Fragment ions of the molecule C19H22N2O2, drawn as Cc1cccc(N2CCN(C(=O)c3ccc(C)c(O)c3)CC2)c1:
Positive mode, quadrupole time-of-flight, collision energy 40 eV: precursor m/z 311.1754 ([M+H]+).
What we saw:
s [30-100%]: 135.044,107.049. m [5-30%]: 77.039,79.054.
